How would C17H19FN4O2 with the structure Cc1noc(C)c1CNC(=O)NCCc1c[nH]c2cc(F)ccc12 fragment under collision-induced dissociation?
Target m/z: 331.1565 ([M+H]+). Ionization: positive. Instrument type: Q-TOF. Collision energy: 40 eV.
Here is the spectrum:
data <- data.frame(x = c(162.0722, 98.0604, 110.0603, 150.0717, 68.0494, 135.0603, 153.0669, 115.0554, 161.0640, 142.0653, 205.0793),
  height = c(999, 242, 72, 70, 50, 46, 37, 31, 30, 27, 21),
  annotation = c("C10H9FN+", "C5H8NO+", "C6H8NO+", "C9H9FN+", "C4H6N+", NA, "C7H9N2O2+", NA, "C10H8FN+", "C10H8N+", "C11H10FN2O+"))
CCS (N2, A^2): 165.9
